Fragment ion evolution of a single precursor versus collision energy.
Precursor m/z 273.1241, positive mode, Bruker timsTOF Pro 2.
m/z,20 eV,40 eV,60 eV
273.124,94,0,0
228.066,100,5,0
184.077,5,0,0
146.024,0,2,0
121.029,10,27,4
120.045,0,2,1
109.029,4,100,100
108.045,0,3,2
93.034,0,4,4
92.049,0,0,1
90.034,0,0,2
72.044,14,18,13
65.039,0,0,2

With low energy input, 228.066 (C13H10NO3+) is the prominent product ion; with high energy input, 109.029 (C6H5O2+) is.
- Which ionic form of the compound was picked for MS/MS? [M+H]+
- Major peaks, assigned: 228.066 C13H10NO3+; 109.029 C6H5O2+; 72.044 C3H6NO+
- Candidate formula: C15H16N2O3
- Putative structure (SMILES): Cc1ccc(C(=O)Nc2ccc(C(=O)N(C)C)cc2)o1
- Give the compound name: N-[4-(dimethylcarbamoyl)phenyl]-5-methylfuran-2-carboxamide
